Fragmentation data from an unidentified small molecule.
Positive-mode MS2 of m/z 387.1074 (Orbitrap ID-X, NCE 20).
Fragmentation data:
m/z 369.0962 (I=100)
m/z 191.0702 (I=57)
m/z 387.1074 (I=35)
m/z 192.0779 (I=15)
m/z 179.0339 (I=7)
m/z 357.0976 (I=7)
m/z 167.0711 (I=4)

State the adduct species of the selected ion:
[M+H]+
Which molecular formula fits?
C20H18O8
Can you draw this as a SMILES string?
COc1cc(C2Oc3cc4oc(=O)ccc4cc3OC2CO)cc(OC)c1O
What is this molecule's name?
Moluccanin
Known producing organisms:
Aleurites moluccanus
